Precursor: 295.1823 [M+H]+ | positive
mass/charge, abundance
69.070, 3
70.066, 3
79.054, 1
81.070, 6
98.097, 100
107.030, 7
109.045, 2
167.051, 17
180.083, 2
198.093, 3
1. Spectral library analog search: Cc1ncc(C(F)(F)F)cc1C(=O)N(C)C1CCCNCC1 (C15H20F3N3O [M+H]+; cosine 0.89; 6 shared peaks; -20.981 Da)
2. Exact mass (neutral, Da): 294.1744
3. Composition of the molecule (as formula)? C16H23FN2O2
4. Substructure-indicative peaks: 109.045 = fluorobenzyl
5. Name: N-(azepan-4-yl)-3-fluoro-4-(methoxymethyl)-N-methylbenzamide
6. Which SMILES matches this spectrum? COCc1ccc(C(=O)N(C)C2CCCNCC2)cc1F
7. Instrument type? Bruker timsTOF Pro 2
8. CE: 40 eV
9. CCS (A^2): 174.8
